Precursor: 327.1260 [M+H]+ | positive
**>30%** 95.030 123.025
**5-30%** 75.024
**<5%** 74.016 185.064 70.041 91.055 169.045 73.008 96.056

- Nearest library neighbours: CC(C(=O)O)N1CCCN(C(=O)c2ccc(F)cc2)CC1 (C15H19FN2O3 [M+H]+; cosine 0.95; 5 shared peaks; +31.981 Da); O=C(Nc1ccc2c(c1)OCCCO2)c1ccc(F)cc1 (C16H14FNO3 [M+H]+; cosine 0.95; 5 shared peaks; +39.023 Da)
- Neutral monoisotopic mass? 326.1179
- State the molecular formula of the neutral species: C17H15FN4O2
- Formula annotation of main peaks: 123.025 C7H4FO+; 95.030 C6H4F+
- SMILES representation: O=C(Nc1cccc(OCCn2cncn2)c1)c1cccc(F)c1
- Name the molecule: 3-fluoro-N-{3-[2-(1H-1,2,4-triazol-1-yl)ethoxy]phenyl}benzamide
- Instrument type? Bruker timsTOF Pro 2
- Energy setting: 60 eV
- CCS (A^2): 170.7
